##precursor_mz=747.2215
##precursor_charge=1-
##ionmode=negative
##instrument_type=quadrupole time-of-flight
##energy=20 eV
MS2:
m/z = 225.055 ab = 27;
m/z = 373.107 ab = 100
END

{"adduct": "[2M-H]-", "formula": "C18H19ClN4O3", "precursor_ion": "C36H37Cl2N8O6-", "fragments": "373.107 C18H18ClN4O3-; 225.055 C9H10ClN4O-", "name": "3-{[5-chloro-2-(pyrrolidin-1-yl)pyrimidin-4-yl]formamido}-2-phenylpropanoic acid", "smiles": "O=C(NCC(C(=O)O)c1ccccc1)c1nc(N2CCCC2)ncc1Cl"}
